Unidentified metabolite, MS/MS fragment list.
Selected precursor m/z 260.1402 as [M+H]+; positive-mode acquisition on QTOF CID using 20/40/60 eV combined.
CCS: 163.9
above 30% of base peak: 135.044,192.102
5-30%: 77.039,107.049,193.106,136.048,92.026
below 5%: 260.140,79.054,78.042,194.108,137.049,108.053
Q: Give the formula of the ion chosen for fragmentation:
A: C14H18N3O2+
Q: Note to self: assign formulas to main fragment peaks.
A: 192.102 C11H14NO2+, 135.044 C8H7O2+, 107.049 C7H7O+, 77.039 C6H5+
Q: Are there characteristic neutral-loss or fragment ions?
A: 135.044 = methylenedioxybenzyl or methoxybenzoyl, 77.039 = phenyl
Q: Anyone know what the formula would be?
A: C14H17N3O2
Q: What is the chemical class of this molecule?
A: Benzene and substituted derivatives
Q: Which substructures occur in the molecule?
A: amide; methoxy; benzene ring; imidazole
Q: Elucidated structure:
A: COc1ccc(C(=O)NCCCn2ccnc2)cc1
Q: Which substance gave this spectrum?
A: N-[3-(1H-imidazol-1-yl)propyl]-4-methoxybenzamide
